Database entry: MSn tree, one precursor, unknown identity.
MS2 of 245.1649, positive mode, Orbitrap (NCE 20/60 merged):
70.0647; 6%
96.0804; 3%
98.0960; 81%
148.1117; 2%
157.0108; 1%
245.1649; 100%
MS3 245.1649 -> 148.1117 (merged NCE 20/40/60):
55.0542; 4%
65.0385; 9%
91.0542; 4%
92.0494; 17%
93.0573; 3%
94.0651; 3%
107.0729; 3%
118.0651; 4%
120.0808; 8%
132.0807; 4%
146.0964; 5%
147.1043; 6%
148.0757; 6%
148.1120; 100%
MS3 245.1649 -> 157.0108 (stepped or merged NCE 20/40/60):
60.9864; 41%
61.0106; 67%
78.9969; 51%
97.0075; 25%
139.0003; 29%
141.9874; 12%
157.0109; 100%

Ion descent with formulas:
C15H21N2O+ -(C5H7NO)-> C10H14N+
Q: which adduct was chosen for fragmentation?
[M+H]+
Molecular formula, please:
C15H20N2O
Chemical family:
Alkaloids and derivatives / Lupin alkaloids
Structure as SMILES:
C1CCCN2CC3CC(Cn4c3cccc4=O)C12
